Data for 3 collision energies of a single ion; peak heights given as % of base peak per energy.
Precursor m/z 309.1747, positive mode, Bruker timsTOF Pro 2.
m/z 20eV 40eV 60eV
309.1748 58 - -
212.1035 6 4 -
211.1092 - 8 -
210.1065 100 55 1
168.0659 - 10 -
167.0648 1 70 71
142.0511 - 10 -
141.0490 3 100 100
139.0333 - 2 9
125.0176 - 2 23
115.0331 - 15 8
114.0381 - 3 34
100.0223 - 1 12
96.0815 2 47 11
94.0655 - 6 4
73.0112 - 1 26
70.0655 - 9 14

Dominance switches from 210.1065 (C10H16N3S+) to 141.0490 (C6H9N2S+) across the collision energy range.
Adduct	[M+H]+
Formula	C15H24N4OS
Smiles	Cc1csc(N2CCN(C(C)C(=O)N3CCCC3)CC2)n1
